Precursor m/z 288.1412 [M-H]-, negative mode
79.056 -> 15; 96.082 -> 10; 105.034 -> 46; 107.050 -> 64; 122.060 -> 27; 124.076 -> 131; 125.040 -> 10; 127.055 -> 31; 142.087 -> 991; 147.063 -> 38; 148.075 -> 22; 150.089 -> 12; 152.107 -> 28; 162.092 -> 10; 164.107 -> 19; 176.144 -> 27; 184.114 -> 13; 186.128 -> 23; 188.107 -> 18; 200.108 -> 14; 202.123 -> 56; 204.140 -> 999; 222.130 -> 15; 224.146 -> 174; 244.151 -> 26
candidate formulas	C10H20FN7S (-0.1 ppm), C14H21F2NO3 (-1.6 ppm), C11H22F3NO4 (-5.6 ppm), C20H19NO (+6.3 ppm); 17 CHNOPSFCl formulas within 10 ppm
formula	C14H21F2NO3
smiles	CC1CCCN(C(=O)C2CCC(F)(F)CC2)C1C(=O)O
instrument	Bruker timsTOF Pro 2
collision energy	40 eV
ccs	166.4
